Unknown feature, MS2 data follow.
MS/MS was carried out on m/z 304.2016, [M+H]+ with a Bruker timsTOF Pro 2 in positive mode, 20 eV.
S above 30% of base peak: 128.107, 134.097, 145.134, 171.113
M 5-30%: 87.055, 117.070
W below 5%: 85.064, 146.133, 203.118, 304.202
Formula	C17H25N3O2
Smiles	CC(C)(C)C(=O)NCCNC(=O)NC1Cc2ccccc2C1
